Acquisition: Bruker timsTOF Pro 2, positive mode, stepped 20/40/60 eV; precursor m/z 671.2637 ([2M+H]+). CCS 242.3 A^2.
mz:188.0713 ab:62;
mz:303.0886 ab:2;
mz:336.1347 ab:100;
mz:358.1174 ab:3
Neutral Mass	335.1270
Formula	C19H17N3O3
Smiles	O=C1CN(C(=O)c2ccc(N3CCCC3=O)cc2)c2ccccc2N1
Name	4-[4-(2-oxopyrrolidin-1-yl)benzoyl]-1,2,3,4-tetrahydroquinoxalin-2-one
